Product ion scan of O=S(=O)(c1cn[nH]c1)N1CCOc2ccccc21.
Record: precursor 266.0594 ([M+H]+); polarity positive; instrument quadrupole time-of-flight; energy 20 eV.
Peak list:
106.065 : 11% C7H8N+
133.007 : 100% C3H5N2O2S+
134.060 : 90% C8H8NO+
266.060 : 39% C11H12N3O3S+
Collision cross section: 158.6
